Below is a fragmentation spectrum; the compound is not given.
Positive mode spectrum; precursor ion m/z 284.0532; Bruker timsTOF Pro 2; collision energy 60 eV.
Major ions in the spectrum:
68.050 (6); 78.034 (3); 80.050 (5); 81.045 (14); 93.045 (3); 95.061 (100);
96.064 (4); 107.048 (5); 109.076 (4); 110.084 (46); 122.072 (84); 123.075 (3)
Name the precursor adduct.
[M+H]+
Formula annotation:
C11H13N3O2S2
Functional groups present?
sulfonamide, pyridine, thiophene
Give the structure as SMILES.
CN(C)c1ccc(NS(=O)(=O)c2cccs2)cn1
